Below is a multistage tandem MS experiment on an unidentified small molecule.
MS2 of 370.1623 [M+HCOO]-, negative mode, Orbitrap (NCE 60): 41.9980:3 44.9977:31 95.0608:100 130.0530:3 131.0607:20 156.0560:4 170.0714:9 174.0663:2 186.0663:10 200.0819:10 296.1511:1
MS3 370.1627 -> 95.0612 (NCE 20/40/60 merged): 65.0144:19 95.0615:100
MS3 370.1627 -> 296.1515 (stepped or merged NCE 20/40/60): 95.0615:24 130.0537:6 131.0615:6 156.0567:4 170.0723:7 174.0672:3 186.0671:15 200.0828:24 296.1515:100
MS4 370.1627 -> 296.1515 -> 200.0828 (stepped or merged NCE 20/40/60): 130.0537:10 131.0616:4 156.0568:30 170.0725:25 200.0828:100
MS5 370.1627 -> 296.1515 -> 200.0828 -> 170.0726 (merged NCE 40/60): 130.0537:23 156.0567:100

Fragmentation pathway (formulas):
C17H20N7O3- -(C12H13N5O3)-> C5H7N2-
Q: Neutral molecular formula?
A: C16H19N7O
Q: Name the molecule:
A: EiM08-40251
Q: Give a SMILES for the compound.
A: Cc1cc(C)n(CCNC(=O)c2ccc(C)c(-n3cnnn3)c2)n1
